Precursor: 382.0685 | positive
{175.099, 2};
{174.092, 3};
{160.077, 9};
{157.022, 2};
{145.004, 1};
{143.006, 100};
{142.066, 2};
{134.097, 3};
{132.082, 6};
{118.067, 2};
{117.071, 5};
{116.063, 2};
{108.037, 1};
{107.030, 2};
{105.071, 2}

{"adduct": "[M+H]+", "candidate_formulas": "C27H11NS (0.0 ppm), C18H15Cl2F2N3 (+0.3 ppm), C13H14F3N3O5S (+1.6 ppm), C18H17ClFNO3S (+2.8 ppm), C11H18ClF2NO9 (-6.8 ppm); 167 CHNOPSFCl formulas within 10 ppm", "formula": "C18H17ClFNO3S", "rdbe": "10", "smiles": "O=C(CS(=O)(=O)Cc1c(F)cccc1Cl)N1CCc2ccccc2C1", "instrument": "Bruker timsTOF Pro 2", "collision_energy": "40 eV", "ccs": "177.3"}
